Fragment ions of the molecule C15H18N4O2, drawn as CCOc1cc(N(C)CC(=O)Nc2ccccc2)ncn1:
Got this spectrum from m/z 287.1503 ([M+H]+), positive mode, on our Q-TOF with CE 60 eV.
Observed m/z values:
strong (>30%): 124.0512 95.0241 68.0134 138.0668
medium (5-30%): 96.0317 82.0290 79.0292 106.0657
